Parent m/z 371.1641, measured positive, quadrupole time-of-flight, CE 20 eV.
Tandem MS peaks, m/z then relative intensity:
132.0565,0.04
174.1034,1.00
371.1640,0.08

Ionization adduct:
[M+H]+
What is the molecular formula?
C20H23ClN4O
Which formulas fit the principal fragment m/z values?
174.1034 C10H12N3+, 132.0565 C7H6N3+
Structure, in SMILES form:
c1nn(C(C)C)c2ncc(CN3CCC(Oc4ccccc4Cl)C3)cc12
